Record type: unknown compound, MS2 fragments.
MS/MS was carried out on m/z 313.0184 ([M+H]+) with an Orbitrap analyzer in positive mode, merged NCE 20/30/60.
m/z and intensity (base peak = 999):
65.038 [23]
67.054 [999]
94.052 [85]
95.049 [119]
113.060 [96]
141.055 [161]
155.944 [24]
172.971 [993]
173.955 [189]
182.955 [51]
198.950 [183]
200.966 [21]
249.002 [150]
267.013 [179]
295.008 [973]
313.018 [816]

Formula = C12H13BrN2O3
Smiles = O=C(O)C1CCC(C(=O)Nc2ccc(Br)cn2)C1
